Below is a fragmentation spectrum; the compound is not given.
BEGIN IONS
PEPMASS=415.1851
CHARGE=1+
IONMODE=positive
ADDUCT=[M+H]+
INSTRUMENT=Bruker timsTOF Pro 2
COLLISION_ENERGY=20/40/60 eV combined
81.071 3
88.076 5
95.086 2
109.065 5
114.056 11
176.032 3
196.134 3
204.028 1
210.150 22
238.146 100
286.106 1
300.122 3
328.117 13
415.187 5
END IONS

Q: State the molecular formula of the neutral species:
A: C20H25F3N2O4
Q: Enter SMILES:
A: O=C(CC1(CC(=O)N2CCOCC2)CCCC1)Nc1ccc(OC(F)(F)F)cc1
Q: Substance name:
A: 2-{1-[2-(morpholin-4-yl)-2-oxoethyl]cyclopentyl}-N-[4-(trifluoromethoxy)phenyl]acetamide
